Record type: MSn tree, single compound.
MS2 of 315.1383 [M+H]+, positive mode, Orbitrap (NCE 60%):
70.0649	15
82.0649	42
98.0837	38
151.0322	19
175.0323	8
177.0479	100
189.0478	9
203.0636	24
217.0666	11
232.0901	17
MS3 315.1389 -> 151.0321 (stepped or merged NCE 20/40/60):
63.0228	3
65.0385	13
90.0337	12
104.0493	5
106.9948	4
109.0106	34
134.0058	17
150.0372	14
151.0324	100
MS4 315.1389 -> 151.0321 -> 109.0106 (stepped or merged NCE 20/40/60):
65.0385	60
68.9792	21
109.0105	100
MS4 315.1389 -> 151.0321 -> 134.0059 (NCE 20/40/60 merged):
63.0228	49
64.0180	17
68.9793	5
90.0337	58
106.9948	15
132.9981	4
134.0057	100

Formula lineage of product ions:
C15H19N6S+ -(C8H12N4)-> C7H7N2S+ -(CH2N2)-> C6H5S+
C15H19N6S+ -(C8H12N4)-> C7H7N2S+ -(H3N)-> C7H4NS+
formula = C15H18N6S
smiles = Cn1ncnc1CN1CCN(c2nsc3ccccc23)CC1
name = 3-{4-[(1-methyl-1H-1,2,4-triazol-5-yl)methyl]piperazin-1-yl}-1,2-benzothiazole
